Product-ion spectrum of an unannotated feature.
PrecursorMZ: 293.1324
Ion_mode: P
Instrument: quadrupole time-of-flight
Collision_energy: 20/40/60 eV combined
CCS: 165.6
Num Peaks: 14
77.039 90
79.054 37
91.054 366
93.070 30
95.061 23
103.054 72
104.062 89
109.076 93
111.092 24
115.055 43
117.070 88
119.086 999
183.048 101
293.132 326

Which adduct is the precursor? [M+H]+
Neutral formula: C15H20N2O2S
Can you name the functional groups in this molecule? benzene ring, imidazole
Any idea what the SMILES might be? CCc1nc(C)cn1S(=O)(=O)c1ccc(C)c(C)c1C
